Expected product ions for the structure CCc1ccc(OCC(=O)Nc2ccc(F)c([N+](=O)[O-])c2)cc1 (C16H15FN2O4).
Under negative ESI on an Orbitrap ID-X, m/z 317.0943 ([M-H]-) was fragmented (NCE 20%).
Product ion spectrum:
317.0930=100 = C16H14FN2O4- | 259.0880=76 = C14H12FN2O2- | 196.0049=13 = C8H3FNO4- | 156.0102=56 | 155.0262=3 = C6H4FN2O2- | 121.0659=13 = C8H9O-
